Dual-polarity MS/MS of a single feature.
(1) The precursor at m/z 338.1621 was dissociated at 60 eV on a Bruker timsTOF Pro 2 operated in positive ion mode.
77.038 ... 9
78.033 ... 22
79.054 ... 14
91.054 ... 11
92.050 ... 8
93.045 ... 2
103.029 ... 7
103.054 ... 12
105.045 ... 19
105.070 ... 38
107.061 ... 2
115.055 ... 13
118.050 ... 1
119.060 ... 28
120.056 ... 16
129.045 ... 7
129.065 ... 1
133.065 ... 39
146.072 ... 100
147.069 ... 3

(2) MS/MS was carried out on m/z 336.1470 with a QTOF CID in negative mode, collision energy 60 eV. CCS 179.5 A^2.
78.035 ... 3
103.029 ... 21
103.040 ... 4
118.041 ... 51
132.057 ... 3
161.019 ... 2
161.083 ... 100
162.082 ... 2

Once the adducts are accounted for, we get 337.1548 from 338.1621 as [M+H]+; 337.1543 from 336.1470 as [M-H]-.
formula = C18H19N5O2
fragments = from the [M-H]- precursor, 161.083 C8H9N4-, 118.041 C6H4N3-, 103.029 C6H3N2-
smiles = N#Cc1cccnc1NCCNC(=O)NC1c2ccccc2CC1O
